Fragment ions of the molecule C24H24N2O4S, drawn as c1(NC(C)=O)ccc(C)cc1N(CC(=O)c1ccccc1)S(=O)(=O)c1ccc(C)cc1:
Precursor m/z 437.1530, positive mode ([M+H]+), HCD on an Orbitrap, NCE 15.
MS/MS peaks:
177.1022 314 C10H13N2O+
221.1075 70 C15H13N2+
264.1256 61
281.1285 562 C17H17N2O2+
282.1364 999 C17H18N2O2+
377.1315 99 C22H21N2O2S+
395.1424 58 C22H23N2O3S+
437.1546 68 C24H25N2O4S+
